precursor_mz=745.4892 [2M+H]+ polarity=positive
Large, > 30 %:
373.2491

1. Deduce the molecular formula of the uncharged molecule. C22H32N2O3
2. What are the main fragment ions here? 373.2491 C22H33N2O3+
3. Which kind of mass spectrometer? Bruker timsTOF Pro 2
4. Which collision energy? 20 eV
5. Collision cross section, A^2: 287.0
